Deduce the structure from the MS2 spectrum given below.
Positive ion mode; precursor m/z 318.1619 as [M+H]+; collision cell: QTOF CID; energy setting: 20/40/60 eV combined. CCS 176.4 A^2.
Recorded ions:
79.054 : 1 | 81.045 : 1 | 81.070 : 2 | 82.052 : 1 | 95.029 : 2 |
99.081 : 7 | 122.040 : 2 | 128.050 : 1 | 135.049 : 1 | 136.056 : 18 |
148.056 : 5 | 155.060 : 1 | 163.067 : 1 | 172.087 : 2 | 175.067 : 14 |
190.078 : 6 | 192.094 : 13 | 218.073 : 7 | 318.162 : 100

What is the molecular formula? C17H20FN3O2. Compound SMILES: Cc1c(NC(=O)C2CCCOC2C)cnn1-c1ccccc1F.
